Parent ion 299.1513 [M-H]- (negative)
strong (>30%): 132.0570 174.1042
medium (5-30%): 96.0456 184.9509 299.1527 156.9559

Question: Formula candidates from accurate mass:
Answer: C16H20N4O2 (-0.2 ppm), C9H20N10S (-2.4 ppm), C10H26Cl2N6 (-3.4 ppm), C11H20F4N4O (+4.2 ppm); 14 CHNOPSFCl formulas within 5 ppm
Question: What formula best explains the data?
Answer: C16H20N4O2
Question: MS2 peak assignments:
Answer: 174.1042 C10H12N3-, 132.0570 C7H6N3-, 96.0456 C5H6NO-
Question: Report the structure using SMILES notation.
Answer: CCCn1c(NC(=O)C2CCCC(=O)N2)nc2ccccc21
Question: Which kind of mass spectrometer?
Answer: Orbitrap ID-X
Question: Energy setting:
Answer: NCE 45
